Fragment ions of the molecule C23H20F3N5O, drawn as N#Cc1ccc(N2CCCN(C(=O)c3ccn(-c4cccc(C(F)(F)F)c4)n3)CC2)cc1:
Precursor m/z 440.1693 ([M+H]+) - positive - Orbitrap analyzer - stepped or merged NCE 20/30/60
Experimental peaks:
142.0521 8%; 159.0914 3% [C10H11N2+]; 191.0411 14% [C10H5F2N2+]; 200.1180 3% [C12H14N3+]; 238.0582 3% [C11H7F3N3+]
239.0425 12% [C11H6F3N2O+]; 257.0530 100% [C14H7F2N2O+]; 296.1005 24% [C14H13F3N3O+]; 440.1689 15% [C23H21F3N5O+]
